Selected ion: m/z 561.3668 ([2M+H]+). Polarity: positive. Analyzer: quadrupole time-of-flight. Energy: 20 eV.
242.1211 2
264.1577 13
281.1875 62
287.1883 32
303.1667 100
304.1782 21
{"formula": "C15H24N2O3", "rdbe": "5", "smiles": "NC(=O)C1(COC)CCCN1C(=O)CC1=CCCCC1"}
